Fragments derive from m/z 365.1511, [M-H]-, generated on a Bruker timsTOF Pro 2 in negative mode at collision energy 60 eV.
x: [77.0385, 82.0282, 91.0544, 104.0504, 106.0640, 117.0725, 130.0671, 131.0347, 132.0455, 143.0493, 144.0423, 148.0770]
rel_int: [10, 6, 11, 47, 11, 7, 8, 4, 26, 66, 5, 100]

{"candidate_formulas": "C21H22N2O4 (+1.1 ppm), C22H23FN2S (+4.9 ppm), C12H27N6O3PS (-5.2 ppm), C11H23ClF4N6O (+7.0 ppm), C15H27ClN2O6 (+7.1 ppm); 82 CHNOPSFCl formulas within 10 ppm", "formula": "C21H22N2O4", "rdbe": "12", "smiles": "c1c(CNC(=O)CC2c3ccccc3CCN2C(C)=O)cccc1C(=O)O"}
